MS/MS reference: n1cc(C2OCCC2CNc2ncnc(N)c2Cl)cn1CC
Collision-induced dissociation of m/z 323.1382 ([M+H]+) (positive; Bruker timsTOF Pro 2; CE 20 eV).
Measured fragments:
145.028: 3 C4H6ClN4+
157.028: 53 C5H6ClN4+
167.118: 73 C9H15N2O+
179.118: 100 C10H15N2O+
227.070: 2 C9H12ClN4O+
323.138: 22 C14H20ClN6O+
